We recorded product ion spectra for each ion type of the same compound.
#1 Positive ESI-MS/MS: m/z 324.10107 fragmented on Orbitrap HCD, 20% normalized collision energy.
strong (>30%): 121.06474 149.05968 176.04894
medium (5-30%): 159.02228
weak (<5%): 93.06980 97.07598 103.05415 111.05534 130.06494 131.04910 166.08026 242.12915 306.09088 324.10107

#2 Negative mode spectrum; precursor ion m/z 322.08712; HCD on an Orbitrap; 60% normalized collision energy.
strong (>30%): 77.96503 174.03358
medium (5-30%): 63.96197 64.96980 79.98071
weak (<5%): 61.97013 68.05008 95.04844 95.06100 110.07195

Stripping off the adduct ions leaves 323.0938 from 324.10107 as [M+H]+, 323.0944 from 322.08712 as [M-H]-.
formula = C14H17N3O4S
fragments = from the [M+H]+ precursor, 176.04894 C5H10N3O2S+; 159.02228 C5H7N2O2S+; 149.05968 C9H9O2+; 121.06474 C8H9O+; 93.06980 C7H9+
smiles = Cc1cnn(C)c1S(=O)(=O)NCc1ccccc1CC(=O)O
